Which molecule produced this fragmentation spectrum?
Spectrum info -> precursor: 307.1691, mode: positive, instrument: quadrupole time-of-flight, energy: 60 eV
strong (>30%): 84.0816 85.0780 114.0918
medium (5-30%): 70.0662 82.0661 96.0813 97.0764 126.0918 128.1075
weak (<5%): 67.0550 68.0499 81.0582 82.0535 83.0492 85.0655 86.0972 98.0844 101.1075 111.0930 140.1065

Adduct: [M+H]+
Precursor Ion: C13H27N2O4S+
Fragments: 128.1075 C7H14NO+, 114.0918 C6H12NO+, 84.0816 C5H10N+
Formula: C13H26N2O4S
Groups: methoxy; tertiary amine; sulfonamide; piperazine
Smiles: COCCS(=O)(=O)N1CCN(C2CCOCC2)CC1C
Name: (2R)-1-(2-methoxyethanesulfonyl)-2-methyl-4-(oxan-4-yl)piperazine
